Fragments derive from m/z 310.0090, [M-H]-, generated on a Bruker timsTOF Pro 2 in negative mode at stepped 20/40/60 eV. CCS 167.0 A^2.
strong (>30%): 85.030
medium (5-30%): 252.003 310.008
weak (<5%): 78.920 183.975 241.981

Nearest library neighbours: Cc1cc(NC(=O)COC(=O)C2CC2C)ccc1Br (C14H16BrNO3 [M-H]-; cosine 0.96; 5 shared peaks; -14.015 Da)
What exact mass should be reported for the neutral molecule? 311.0157
Predicted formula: C13H14BrNO3
Q: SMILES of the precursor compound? Cc1cc(NC(=O)COC(=O)C2CC2)ccc1Br
Chemical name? [(4-bromo-3-methylphenyl)carbamoyl]methyl cyclopropanecarboxylate
